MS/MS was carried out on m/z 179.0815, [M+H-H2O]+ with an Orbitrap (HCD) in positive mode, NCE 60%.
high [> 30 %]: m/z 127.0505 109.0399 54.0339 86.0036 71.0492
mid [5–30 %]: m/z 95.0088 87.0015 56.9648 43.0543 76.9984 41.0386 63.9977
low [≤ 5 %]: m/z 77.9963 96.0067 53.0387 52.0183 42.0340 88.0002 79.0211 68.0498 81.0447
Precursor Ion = C9H11N2O2+
Fragments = 127.0505 C5H7N2O2+, 109.0399 C5H5N2O+, 71.0492 C4H7O+
Formula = C9H12N2O3
Smiles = Cn1nc(C(=O)O)cc1C1CCCO1
